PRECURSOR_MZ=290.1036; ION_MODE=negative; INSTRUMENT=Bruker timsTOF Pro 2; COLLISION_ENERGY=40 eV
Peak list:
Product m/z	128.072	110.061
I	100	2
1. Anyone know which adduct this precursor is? [M-H]-
2. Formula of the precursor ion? C15H16NO5-
3. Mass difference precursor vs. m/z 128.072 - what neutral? C9H6O3
4. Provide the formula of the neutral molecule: C15H17NO5
5. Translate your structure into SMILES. O=C(Cc1ccc2c(c1)OCO2)NC1CCC(C(=O)O)C1
